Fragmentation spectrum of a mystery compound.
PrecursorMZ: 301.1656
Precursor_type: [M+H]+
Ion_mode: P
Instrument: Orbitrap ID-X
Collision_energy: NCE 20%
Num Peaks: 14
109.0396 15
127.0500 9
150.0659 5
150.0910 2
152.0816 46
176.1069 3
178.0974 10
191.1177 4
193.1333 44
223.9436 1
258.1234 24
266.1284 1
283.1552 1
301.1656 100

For [M+H]+ the neutral molecule weighs 301.1656 - 1.0073 = 300.1583.
Considering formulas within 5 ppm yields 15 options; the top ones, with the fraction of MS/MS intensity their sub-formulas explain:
C16H20N4O2 -1.0 ppm, 99%
C9H17FN10O +4.1 ppm, 78%
C13H21FN4O3 -4.8 ppm, 84%
Top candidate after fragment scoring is C16H20N4O2 at -1.0 ppm with RDBE 9.
Here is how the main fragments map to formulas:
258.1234 C14H16N3O2+, loss of C2H5N
193.1333 C11H17N2O+, loss of C5H4N2O
178.0974 C9H12N3O+, loss of C7H9NO
152.0816 C7H10N3O+, loss of C9H11NO
109.0396 C5H5N2O+, loss of C11H16N2O
In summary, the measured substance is COc1cccc(N2CCN(C(=O)c3[nH]ncc3C)CC2)c1, of composition C16H20N4O2.
